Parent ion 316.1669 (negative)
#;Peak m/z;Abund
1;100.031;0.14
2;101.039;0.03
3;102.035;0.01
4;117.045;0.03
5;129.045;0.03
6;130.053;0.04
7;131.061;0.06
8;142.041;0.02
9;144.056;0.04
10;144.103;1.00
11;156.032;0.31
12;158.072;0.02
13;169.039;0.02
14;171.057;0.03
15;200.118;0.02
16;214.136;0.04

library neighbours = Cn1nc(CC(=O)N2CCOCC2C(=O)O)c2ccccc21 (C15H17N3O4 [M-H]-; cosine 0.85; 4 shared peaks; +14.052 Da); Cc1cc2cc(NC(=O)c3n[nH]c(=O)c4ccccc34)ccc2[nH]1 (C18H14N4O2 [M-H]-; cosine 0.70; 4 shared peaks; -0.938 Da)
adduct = [M-H]-
candidate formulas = C17H23N3O3 (+0.7 ppm), C10H23N9OS (-1.4 ppm), C12H26F3N3OS (-2.2 ppm), C16H28ClNO3 (-5.0 ppm); 23 CHNOPSFCl formulas within 10 ppm
formula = C17H23N3O3
smiles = Cn1nc(CC(=O)N(CC(=O)O)CC(C)(C)C)c2ccccc21
instrument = Bruker timsTOF Pro 2
collision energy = 60 eV
ccs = 183.8
